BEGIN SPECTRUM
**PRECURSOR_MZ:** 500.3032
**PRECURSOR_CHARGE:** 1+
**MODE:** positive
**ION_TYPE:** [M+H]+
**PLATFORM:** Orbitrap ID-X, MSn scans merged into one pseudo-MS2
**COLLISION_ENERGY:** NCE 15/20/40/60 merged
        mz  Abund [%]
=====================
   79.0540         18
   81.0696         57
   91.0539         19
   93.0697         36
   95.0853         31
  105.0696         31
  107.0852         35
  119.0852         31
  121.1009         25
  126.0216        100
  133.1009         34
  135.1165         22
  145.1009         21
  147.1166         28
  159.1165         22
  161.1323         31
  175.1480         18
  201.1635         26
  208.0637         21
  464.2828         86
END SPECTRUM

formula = C26H45NO6S
fragments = 464.2828 C26H42NO4S+, 126.0216 C2H8NO3S+, 81.0696 C6H9+
class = Lipids and lipid-like molecules > Steroids and steroid derivatives > Bile acids, alcohols and derivatives
np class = Terpenoids; Steroids
smiles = CC(CCC(=O)NCCS(=O)(=O)O)C1CCC2C3CCC4CC(O)CCC4(C)C3CC(O)C12C
name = Taurodeoxycholic acid
main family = Hominidae
